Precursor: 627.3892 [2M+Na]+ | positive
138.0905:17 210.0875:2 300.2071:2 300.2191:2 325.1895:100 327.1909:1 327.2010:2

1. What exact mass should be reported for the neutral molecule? 302.1994
2. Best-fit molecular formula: C18H26N2O2
3. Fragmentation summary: 325.1895 C18H26N2NaO2+; 138.0905 C8H12NO+
4. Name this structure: 3-(2-cyclopropyl-2-hydroxyethyl)-3-methyl-1-[(1-phenylcyclobutyl)methyl]urea
5. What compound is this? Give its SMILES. CN(CC(O)C1CC1)C(=O)NCC1(c2ccccc2)CCC1
6. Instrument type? Bruker timsTOF Pro 2
7. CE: stepped 20/40/60 eV
8. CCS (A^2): 252.2
